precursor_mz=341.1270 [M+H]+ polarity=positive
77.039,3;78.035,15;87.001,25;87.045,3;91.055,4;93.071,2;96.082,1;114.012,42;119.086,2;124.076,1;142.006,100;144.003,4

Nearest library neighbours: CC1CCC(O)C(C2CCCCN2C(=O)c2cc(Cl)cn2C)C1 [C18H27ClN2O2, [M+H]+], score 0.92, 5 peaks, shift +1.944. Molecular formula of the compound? C16H21ClN2O4. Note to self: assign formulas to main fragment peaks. 142.006 C6H5ClNO+, 114.012 C5H5ClN+, 91.055 C7H7+, 87.045 C4H7O2+, 78.035 C5H4N+. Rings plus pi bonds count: 7. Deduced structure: Cn1cc(Cl)cc1C(=O)N1CCC(C2CCC(C(=O)O)O2)CC1. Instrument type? Bruker timsTOF Pro 2. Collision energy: 60 eV. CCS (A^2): 244.9.
